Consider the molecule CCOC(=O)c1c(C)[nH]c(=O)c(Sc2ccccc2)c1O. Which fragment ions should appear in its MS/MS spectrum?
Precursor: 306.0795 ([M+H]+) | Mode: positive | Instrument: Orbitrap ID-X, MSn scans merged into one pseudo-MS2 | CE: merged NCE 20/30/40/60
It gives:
67.0177|40.7
84.0442|23.2
109.0105|32.4
121.0105|14.6
122.0235|19.5
123.0313|17.8
153.9955|41.7
177.0004|20.3
181.9905|38.9
243.0108|15.9
260.0372|100.0
306.0795|30.4
